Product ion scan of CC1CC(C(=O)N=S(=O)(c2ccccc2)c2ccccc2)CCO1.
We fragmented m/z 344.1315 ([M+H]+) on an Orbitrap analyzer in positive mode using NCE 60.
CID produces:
**dominant** 93.057 / 125.029 / 218.064
**intermediate** 55.054 / 81.070 / 95.049 / 97.011 / 125.006
